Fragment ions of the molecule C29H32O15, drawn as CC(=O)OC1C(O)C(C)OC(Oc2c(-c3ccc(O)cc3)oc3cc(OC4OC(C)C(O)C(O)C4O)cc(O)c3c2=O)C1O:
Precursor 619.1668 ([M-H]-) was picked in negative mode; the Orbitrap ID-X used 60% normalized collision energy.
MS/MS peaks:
m_z: [227.034, 255.029, 283.023, 285.039]
y: [3, 42, 100, 17]
